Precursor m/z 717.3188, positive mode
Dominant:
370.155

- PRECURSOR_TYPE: [2M+Na]+
- Uncharged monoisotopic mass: 347.1645
- Anyone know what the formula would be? C18H22FN3O3
- Which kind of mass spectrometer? Bruker timsTOF Pro 2
- Energy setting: 20/40/60 eV combined
- CCS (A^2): 266.5
